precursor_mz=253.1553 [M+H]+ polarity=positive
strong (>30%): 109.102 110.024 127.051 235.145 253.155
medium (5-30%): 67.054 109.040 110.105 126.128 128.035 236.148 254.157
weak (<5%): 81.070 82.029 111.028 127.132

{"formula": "C13H20N2O3", "fragments": "235.145 C13H19N2O2+, 127.051 C5H7N2O2+, 126.128 C8H16N+, 110.024 C5H4NO2+, 109.102 C8H13+", "smiles": "O=C(Cc1ccon1)NC1CCCCCC1CO", "instrument": "Bruker timsTOF Pro 2", "collision_energy": "20 eV", "ccs": "155.7"}
